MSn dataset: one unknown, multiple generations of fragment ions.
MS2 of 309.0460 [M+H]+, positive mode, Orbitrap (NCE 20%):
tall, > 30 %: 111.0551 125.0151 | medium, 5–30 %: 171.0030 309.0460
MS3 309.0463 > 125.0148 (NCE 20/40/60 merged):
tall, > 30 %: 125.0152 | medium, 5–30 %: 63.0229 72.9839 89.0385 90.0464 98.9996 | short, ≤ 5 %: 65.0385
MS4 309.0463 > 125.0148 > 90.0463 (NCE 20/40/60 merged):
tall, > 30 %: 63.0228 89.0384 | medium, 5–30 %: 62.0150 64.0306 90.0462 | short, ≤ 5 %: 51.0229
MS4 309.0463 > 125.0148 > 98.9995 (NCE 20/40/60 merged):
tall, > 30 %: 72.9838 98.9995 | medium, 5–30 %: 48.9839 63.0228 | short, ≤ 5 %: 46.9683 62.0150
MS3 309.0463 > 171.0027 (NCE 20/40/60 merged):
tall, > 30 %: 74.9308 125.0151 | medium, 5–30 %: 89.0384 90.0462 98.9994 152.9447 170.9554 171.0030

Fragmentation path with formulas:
C14H14ClN2O2S+ -(C7H8N2O2S)-> C7H6Cl+ -(Cl)-> C7H6+
C14H14ClN2O2S+ -(C7H8N2O2S)-> C7H6Cl+ -(C2H2)-> C5H4Cl+
C14H14ClN2O2S+ -(C6H6N2O2)-> C8H8ClS+
- State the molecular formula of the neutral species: C14H13ClN2O2S
- Which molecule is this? 2-[(2-chlorobenzyl)sulfanyl]-N'-(2-furylmethylene)acetohydrazide
- Structure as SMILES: O=C(CSCc1ccccc1Cl)NN=Cc1ccco1
